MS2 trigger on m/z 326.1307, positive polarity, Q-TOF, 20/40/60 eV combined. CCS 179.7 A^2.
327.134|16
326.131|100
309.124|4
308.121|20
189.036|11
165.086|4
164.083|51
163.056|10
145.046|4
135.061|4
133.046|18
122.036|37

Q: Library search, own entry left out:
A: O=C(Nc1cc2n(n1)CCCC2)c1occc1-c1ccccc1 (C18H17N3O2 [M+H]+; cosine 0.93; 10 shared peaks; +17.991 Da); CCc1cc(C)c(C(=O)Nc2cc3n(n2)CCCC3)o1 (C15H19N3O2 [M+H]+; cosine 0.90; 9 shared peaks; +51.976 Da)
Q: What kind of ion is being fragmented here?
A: [M+H]+
Q: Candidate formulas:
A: C18H16FN3O2 (+2.4 ppm), C10H23N5O3S2 (-2.5 ppm), C13H25ClNO4P (+7.5 ppm); 46 CHNOPSFCl formulas within 10 ppm
Q: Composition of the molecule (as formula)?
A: C18H16FN3O2
Q: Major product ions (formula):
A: 308.121 C18H15FN3O+; 189.036 C11H6FO2+; 133.046 C9H6F+
Q: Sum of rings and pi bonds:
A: 12
Q: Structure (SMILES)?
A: O=C(Nc1cc2n(n1)CCCC2)c1occc1-c1ccc(F)cc1
